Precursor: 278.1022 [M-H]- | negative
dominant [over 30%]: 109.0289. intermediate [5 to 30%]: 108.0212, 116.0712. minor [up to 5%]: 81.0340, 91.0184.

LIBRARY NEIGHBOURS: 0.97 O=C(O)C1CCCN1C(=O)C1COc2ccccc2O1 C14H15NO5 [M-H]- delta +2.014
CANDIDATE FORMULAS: C9H17F4NO4 (+0.4 ppm), C14H17NO5 (-4.3 ppm), C10H13F4N5 (-4.4 ppm), C18H17NS (+4.7 ppm); 9 CHNOPSFCl formulas within 5 ppm
FORMULA: C14H17NO5
SMILES: CCCN(CC(=O)O)C(=O)C1COc2ccccc2O1
INSTRUMENT: Orbitrap ID-X
COLLISION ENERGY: NCE 60
